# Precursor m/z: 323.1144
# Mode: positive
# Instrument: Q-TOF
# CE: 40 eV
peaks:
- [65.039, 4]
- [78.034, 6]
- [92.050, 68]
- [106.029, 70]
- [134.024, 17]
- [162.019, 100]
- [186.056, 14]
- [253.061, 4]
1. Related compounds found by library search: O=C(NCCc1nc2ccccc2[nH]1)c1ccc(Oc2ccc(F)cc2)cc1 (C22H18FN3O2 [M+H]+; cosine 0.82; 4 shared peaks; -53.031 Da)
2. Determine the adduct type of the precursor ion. [M+H]+
3. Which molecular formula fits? C17H14N4O3
4. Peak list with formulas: 162.019 C8H4NO3+; 106.029 C6H4NO+; 92.050 C6H6N+
5. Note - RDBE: 13
6. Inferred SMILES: N#CCCN(Cc1cccnc1)C(=O)c1ncoc1-c1ccco1
7. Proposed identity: N-(2-cyanoethyl)-5-(furan-2-yl)-N-[(pyridin-3-yl)methyl]-1,3-oxazole-4-carboxamide
